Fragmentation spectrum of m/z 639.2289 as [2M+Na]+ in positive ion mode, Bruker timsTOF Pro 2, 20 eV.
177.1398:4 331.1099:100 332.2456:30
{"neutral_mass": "308.1195", "formula": "C15H20N2O3S", "smiles": "COc1ccc2[nH]cc(CC(=O)NC(C)CS(C)=O)c2c1"}
